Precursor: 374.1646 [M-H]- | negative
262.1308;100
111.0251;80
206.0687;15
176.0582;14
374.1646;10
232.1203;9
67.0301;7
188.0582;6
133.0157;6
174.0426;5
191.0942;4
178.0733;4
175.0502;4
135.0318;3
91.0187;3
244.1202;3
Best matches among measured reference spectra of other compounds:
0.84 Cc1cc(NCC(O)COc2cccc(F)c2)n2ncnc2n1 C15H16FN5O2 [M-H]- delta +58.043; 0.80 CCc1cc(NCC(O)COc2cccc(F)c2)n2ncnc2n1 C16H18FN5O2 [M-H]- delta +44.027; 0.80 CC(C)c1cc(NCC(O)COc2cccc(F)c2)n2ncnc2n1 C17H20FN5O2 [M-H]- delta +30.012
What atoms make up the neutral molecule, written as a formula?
C18H22FN5O3
Functional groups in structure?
alcohol, benzene ring, pyrazole, pyrimidine, aryl fluoride
Top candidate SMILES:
c1cc(OCC(O)CNc2nc3c(cnn3C(C)(C)C)c(=O)[nH]2)ccc1F
Which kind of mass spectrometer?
Orbitrap ID-X
Energy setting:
stepped or merged NCE 20/30/60
